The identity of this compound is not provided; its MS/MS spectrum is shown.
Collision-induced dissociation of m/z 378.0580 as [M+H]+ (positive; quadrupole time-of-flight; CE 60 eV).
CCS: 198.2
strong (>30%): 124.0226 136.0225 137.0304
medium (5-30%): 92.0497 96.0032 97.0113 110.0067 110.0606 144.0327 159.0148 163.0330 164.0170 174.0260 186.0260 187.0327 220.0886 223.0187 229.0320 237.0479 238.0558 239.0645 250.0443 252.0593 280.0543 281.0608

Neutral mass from [M+H]+: 378.0580 - 1.0073 = 377.0507 Da.
Searched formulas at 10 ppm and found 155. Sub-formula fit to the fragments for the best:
C14H9F2N7O2S +0.2 ppm, 100%
C16H15N3O4S2 +0.9 ppm, 100%
C9H12F4N5O5P -1.3 ppm, 100%
C19H12ClN5S +1.4 ppm, 100%
C17H11N7S2 -2.7 ppm, 100%
C17H11N7S2 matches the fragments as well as C16H15N3O4S2; still, the formula is C16H15N3O4S2 (+0.9 ppm, RDBE 11).
The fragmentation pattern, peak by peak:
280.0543 C15H10N3OS+, loss of CH6O3S
252.0593 C14H10N3S+, loss of C2H6O4S
137.0304 C7H7NS+, loss of C9H9N2O4S
136.0225 C7H6NS+, loss of C9H10N2O4S
124.0226 C6H6NS+, loss of C10H10N2O4S
110.0067 C5H4NS+, loss of C11H12N2O4S
97.0113 C5H5S+, loss of C11H11N3O4S
Structure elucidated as c1(-c2noc(-c3cnc(C4CCCO4)s3)n2)ccc(S(C)(=O)=O)cc1; its formula is C16H15N3O4S2.
